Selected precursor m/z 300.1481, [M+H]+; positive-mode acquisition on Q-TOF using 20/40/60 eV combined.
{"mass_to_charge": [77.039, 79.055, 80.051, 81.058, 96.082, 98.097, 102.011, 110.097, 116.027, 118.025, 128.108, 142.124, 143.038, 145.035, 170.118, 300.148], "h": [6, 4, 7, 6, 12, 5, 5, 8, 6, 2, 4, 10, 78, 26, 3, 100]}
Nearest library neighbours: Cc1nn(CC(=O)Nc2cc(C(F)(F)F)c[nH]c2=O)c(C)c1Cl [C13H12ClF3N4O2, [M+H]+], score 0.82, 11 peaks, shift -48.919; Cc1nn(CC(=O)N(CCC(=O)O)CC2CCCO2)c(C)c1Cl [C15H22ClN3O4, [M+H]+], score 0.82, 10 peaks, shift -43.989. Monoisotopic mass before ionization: 299.1401. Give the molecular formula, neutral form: C14H22ClN3O2. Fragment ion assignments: 143.038 C6H8ClN2+; 142.124 C8H16NO+; 96.082 C6H10N+. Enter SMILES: COCC1CCN(C(=O)Cn2nc(C)c(Cl)c2C)CC1.
